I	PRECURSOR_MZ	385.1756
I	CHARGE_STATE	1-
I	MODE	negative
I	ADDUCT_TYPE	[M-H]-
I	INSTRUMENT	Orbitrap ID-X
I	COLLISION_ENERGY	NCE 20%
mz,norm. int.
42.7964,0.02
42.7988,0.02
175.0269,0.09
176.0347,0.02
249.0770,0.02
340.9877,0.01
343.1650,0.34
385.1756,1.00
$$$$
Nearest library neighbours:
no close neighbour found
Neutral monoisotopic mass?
386.1842
Which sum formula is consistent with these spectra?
C21H26N2O5
PRECURSOR_FORMULA:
C21H25N2O5-
Assign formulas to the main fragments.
343.1650 C19H23N2O4-; 175.0269 C9H5NO3-
Exam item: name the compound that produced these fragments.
Olodaterol
Structure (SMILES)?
COc1ccc(CC(C)(C)NCC(O)c2cc(O)cc3c2OCC(=O)N3)cc1
